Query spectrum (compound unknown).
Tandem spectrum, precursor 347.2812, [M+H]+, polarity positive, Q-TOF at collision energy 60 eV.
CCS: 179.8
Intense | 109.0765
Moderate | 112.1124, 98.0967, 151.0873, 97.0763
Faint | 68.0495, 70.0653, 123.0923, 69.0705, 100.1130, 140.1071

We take [M+H]+, so the intact neutral weighs 347.2812 - 1.0073 = 346.2739 Da.
9 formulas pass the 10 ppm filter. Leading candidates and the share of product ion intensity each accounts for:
C17H35FN4O2 -1.4 ppm, 34%
C20H34N4O +1.9 ppm, 98%
C18H39N2O2P -2.9 ppm, 34%
C13H31FN10 +6.4 ppm, 89%
C17H38N4OS -7.8 ppm, 34%
Annotation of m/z 151.0873 as C8H11N2O+ requires C20H34N4O; C13H31FN10 cannot supply it.
Record: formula C20H34N4O; mass accuracy +1.9 ppm; RDBE 6; chosen by fragment support.
Which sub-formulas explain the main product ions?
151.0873 C8H11N2O+, loss of C12H24N2
112.1124 C7H14N+, loss of C13H21N3O
109.0765 C6H9N2+, loss of C14H26N2O
98.0967 C6H12N+, loss of C14H23N3O
97.0763 C5H9N2+, loss of C15H26N2O
70.0653 C4H8N+, loss of C16H27N3O
68.0495 C4H6N+, loss of C16H29N3O
Compound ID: 3-(3,5-dimethyl-1H-pyrazol-4-yl)-1-{3-[(4-methylpiperidin-1-yl)methyl]piperidin-1-yl}propan-1-one; molecular formula C20H34N4O; SMILES Cc1n[nH]c(C)c1CCC(=O)N1CCCC(CN2CCC(C)CC2)C1
